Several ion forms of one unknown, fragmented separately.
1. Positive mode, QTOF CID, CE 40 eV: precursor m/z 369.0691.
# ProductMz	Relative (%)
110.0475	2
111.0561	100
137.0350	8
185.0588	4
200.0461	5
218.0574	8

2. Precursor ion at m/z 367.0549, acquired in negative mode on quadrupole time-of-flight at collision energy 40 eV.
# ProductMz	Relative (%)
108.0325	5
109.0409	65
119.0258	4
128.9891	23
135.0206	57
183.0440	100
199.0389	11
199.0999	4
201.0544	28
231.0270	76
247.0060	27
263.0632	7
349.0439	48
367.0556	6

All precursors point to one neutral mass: 368.0618 from 369.0691 as [M+H]+; 368.0622 from 367.0549 as [M-H]-.
Question: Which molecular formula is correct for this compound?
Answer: C14H16N4O4S2
Question: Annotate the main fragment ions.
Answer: from the [M-H]- precursor, 349.0439 C14H13N4O3S2-, 231.0270 C8H11N2O2S2-, 135.0206 C6H3N2O2-, 109.0409 C5H5N2O-, 108.0325 C5H4N2O-
Question: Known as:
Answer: N-(4-hydroxypyridin-3-yl)-4-(thiomorpholine-4-sulfonyl)-1H-pyrrole-2-carboxamide
Question: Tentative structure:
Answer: O=C(Nc1cnccc1O)c1cc(S(=O)(=O)N2CCSCC2)c[nH]1
